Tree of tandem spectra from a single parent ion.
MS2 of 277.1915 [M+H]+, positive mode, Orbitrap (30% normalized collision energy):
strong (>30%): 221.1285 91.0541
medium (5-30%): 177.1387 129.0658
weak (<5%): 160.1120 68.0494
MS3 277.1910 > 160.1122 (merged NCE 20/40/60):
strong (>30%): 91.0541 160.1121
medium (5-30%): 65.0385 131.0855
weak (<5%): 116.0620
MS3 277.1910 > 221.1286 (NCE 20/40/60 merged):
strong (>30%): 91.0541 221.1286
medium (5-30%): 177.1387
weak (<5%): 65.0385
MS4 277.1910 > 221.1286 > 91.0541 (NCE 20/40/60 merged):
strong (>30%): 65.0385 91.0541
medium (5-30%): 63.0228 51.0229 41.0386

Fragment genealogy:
C16H25N2O2+ -(C5H11NO2)-> C11H14N+
C16H25N2O2+ -(C4H8)-> C12H17N2O2+ -(C5H10N2O2)-> C7H7+
Formula: C16H24N2O2
Smiles: O=C(NC1CCN(Cc2ccccc2)C1)OC(C)(C)C
